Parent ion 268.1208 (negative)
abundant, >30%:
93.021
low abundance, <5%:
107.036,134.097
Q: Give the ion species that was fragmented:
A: [M-H]-
Q: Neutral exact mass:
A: 269.1277
Q: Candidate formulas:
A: C6H17ClFN9 (+0.5 ppm), C14H15N5O (+1.5 ppm), C13H20ClN3O (-5.3 ppm), C8H20ClN5O3 (+9.7 ppm); 16 CHNOPSFCl formulas within 10 ppm
Q: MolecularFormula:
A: C14H15N5O
Q: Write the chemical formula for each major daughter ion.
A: 134.097 C9H12N-, 93.021 C3HN4-
Q: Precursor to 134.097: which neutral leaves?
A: C5H2N4O
Q: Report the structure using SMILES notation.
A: CC(C)c1cccc(NC(=O)Cn2cnc(C#N)n2)c1
Q: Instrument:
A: Bruker timsTOF Pro 2
Q: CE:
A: 40 eV
Q: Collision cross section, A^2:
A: 168.1
